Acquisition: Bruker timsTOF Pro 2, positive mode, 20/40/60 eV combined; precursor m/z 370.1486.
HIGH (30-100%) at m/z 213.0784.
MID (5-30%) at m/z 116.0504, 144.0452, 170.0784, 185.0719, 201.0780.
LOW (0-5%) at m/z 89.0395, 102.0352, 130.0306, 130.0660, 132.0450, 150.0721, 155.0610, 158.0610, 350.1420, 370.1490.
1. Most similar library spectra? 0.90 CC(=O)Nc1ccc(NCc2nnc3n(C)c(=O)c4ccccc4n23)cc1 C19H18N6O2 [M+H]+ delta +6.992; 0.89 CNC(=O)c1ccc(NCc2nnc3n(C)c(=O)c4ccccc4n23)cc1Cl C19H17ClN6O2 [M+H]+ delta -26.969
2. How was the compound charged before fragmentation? [M+H]+
3. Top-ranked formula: C19H17F2N5O
4. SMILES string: Cn1c(=O)c2ccccc2n2c(CNc3cccc(C(C)(F)F)c3)nnc12
